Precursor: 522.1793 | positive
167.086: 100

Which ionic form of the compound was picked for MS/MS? [M+H]+. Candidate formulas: C28H28ClN3O5 (+0.5 ppm), C19H32F4N3O5PS (-3.1 ppm), C21H30ClF6N3OS (+3.4 ppm), C18H36NO12PS (+4.7 ppm); 209 CHNOPSFCl formulas within 5 ppm. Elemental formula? C28H28ClN3O5. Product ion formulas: 167.086 C13H11+. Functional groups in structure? carboxylic acid, amide, tertiary amine, benzene ring, piperazine, aryl chloride. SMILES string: O=C(COCC(=O)N1CCN(C(c2ccccc2)c2ccccc2)CC1)Nc1ccc(Cl)cc1C(=O)O. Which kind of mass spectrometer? Orbitrap ID-X. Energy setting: NCE 15.
